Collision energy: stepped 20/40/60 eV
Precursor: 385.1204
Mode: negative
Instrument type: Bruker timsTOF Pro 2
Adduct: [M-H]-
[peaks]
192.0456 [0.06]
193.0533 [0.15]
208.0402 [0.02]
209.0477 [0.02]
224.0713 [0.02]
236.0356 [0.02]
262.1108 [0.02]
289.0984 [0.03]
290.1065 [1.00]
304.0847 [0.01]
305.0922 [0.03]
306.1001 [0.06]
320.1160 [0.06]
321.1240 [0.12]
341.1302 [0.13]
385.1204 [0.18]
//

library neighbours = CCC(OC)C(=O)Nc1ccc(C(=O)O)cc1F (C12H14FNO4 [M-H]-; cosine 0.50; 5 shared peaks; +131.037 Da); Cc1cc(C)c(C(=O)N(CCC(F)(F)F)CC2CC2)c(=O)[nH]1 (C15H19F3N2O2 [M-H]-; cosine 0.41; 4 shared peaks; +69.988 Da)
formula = C20H19FN2O5
fragments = 341.1302 C19H18FN2O3-; 321.1240 C19H17N2O3-; 320.1160 C19H16N2O3-
smiles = COc1ccc(C(=O)N2CCCC2)cc1NC(=O)c1ccc(C(=O)O)cc1F
